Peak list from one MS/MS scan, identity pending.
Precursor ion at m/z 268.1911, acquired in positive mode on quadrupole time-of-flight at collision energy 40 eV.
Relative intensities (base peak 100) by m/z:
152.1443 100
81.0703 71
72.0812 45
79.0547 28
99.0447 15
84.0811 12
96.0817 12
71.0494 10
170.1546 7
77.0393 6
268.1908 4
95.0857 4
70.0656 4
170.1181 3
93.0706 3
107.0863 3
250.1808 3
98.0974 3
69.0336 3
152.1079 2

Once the [M+H]+ adduct is accounted for, M = 268.1911 - 1.0073 = 267.1838 Da.
Candidate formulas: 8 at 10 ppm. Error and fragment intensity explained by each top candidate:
C8H25N7OS -1.1 ppm, 26%
C15H25NO3 +1.4 ppm, 100%
C13H22FN5 -7.9 ppm, 89%
m/z 99.0447 is explained by C15H25NO3 as C5H7O2+; no subformula of C13H22FN5 matches it.
On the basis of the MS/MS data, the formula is C15H25NO3 (+1.4 ppm; 4 rings and double bonds).
Fragment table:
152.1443 C10H18N+, loss of C5H8O3
99.0447 C5H7O2+, loss of C10H19NO
96.0817 C6H10N+, loss of C9H16O3
84.0811 C5H10N+, loss of C10H16O3
81.0703 C6H9+, loss of C9H17NO3
79.0547 C6H7+, loss of C9H19NO3
72.0812 C4H10N+, loss of C11H16O3
The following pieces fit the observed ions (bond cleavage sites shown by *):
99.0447 *C(=O)C1CCOC1
81.0703 *CC1(*)CCCC1
79.0547 *CC1(*)CCCC1
Identified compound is 7,7-dimethyl-9-(oxolane-3-carbonyl)-6-oxa-9-azaspiro[4.5]decane; C15H25NO3; CC1(C)CN(C(=O)C2CCOC2)CC2(CCCC2)O1
